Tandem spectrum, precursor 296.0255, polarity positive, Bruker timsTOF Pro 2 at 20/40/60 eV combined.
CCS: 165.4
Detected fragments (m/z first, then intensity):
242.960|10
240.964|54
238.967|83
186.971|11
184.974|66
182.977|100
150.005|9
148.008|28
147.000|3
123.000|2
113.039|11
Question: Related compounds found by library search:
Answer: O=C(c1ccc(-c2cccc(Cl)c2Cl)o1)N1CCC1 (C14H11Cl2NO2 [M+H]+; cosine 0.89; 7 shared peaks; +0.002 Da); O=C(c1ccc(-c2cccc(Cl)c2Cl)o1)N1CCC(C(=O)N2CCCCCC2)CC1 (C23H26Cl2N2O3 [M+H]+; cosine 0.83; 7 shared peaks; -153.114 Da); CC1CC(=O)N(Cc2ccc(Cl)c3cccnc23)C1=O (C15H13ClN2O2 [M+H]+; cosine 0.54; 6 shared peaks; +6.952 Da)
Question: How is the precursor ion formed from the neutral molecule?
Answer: [M+H]+
Question: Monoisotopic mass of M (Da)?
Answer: 295.0167
Question: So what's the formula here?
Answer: C14H11Cl2NO2
Question: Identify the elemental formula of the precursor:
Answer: C14H12Cl2NO2+
Question: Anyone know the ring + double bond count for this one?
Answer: 9
Question: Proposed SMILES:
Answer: O=C(NC1CC1)c1ccc(-c2cc(Cl)ccc2Cl)o1
